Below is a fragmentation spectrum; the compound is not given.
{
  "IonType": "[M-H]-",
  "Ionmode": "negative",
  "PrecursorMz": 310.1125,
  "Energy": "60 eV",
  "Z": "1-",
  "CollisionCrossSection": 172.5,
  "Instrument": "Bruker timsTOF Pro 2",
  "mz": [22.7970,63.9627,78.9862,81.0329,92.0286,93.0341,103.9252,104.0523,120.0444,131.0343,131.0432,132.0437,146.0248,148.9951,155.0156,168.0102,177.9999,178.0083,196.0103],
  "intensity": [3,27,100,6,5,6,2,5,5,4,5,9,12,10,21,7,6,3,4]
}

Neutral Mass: 311.1191
Precursor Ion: C15H20NO4S-
Fragments: 177.9999 C8H4NO2S-; 148.9951 C7H3NOS-; 93.0341 C6H5O-; 78.9862 CH3O2S-; 63.9627 O2S-
Formula: C15H21NO4S
Rdbe: 6
Groups: amide; benzene ring
Smiles: CC1(C(=O)NCc2cccc(S(C)(=O)=O)c2)CCOCC1
Name: N-[(3-methanesulfonylphenyl)methyl]-4-methyloxane-4-carboxamide
